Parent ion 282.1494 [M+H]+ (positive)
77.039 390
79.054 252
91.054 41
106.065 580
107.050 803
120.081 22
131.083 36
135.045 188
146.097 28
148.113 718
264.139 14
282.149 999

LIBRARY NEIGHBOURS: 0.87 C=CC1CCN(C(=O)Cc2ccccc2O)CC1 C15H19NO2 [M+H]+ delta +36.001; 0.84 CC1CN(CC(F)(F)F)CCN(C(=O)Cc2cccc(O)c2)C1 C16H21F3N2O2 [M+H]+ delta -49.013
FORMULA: C18H19NO2
GROUPS: amide; phenol; benzene ring
NAME: 2-(2-hydroxyphenyl)-N-(5,6,7,8-tetrahydronaphthalen-1-yl)acetamide
SMILES: O=C(Cc1ccccc1O)Nc1cccc2c1CCCC2
INSTRUMENT: Bruker timsTOF Pro 2
COLLISION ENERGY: 20/40/60 eV combined
CCS: 167.1
